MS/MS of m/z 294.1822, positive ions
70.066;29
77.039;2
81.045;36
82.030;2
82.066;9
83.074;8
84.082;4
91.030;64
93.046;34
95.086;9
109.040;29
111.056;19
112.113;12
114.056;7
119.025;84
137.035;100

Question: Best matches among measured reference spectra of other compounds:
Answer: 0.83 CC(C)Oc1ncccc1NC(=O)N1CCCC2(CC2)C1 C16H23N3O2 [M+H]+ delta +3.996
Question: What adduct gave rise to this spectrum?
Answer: [M+H]+
Question: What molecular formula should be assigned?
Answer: C15H23N3O3
Question: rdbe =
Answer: 6
Question: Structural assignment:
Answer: CCOc1ncccc1NC(=O)N1CCCC1CC(C)O
Question: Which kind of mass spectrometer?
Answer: Bruker timsTOF Pro 2
Question: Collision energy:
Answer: 60 eV
Question: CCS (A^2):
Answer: 168.6
